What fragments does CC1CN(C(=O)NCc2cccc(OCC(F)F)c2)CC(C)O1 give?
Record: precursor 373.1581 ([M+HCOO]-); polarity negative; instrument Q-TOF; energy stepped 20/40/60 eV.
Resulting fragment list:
128.069   7, 212.054   11 (C10H8F2NO2-), 260.165   3, 304.157   17, 305.159   13, 327.152   100 (C16H21F2N2O3-)
Collision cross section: 185.5
